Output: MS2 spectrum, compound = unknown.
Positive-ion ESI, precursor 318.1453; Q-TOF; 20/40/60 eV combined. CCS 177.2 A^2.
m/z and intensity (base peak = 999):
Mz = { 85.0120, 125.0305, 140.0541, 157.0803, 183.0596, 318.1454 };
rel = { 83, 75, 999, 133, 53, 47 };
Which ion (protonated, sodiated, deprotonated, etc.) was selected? [M+H]+. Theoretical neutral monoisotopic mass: 317.1373. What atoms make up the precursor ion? C14H22F2N3OS+. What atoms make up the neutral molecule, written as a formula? C14H21F2N3OS. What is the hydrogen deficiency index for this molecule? 5. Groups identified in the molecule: urea; thiazole. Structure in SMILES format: s1cc(C(C)NC(=O)NC2CCC(F)(F)CC2)nc1CC.
